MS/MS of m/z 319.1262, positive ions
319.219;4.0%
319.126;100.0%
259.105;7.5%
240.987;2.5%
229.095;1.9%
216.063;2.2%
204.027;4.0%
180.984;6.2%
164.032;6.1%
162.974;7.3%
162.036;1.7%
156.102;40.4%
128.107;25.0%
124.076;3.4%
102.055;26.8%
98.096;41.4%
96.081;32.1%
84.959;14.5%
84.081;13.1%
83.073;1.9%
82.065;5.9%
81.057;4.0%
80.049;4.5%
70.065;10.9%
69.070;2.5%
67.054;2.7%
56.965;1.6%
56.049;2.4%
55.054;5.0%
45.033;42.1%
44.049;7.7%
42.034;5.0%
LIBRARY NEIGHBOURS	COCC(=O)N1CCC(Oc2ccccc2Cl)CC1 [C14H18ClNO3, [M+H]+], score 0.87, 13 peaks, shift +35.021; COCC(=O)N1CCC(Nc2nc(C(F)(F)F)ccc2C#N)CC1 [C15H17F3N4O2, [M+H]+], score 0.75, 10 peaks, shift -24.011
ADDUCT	[M+H]+
NEUTRAL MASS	318.1191
FORMULA	C14H17F3N2O3
PRECURSOR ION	C14H18F3N2O3+
DIAGNOSTIC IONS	70.065 = pyrrolinium (proline/pyrrolidine immonium)
SMILES	COCC(=O)N1CCC(COc2cccc(C(F)(F)F)n2)C1
NAME	2-methoxy-1-[3-({[6-(trifluoromethyl)pyridin-2-yl]oxy}methyl)pyrrolidin-1-yl]ethan-1-one
INSTRUMENT	Orbitrap ID-X, MSn scans merged into one pseudo-MS2
COLLISION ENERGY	NCE 20/30/40/60 merged
